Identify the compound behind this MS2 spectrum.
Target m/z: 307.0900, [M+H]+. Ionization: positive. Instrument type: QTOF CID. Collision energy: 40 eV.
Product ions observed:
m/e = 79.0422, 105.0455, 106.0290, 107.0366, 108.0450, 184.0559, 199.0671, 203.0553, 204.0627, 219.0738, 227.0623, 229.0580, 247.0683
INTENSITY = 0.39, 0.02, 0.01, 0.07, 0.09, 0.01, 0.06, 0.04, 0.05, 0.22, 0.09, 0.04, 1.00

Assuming [M+H]+, subtracting the adduct gives 307.0900 - 1.0073 = 306.0827 Da for the neutral.
formula_candidates=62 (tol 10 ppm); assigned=C15H12F2N2O3; error=+3.7 ppm; rdbe=10
Product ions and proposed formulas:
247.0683 C13H9F2N2O+, loss of C2H4O2
229.0580 C13H7F2N2+, loss of C2H6O3
219.0738 C12H9F2N2+, loss of C3H4O3
199.0671 C12H8FN2+, loss of C3H5FO3
107.0366 C6H5NO+, loss of C9H8F2NO2
Structural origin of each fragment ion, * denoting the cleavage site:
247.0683 *C(NC(=O)c1ccncc1)c1cc(F)ccc1F
107.0366 *C(=O)c1ccncc1
The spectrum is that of methyl 2-(2,5-difluorophenyl)-2-[(pyridin-4-yl)formamido]acetate, C15H12F2N2O3, SMILES COC(=O)C(NC(=O)c1ccncc1)c1cc(F)ccc1F.
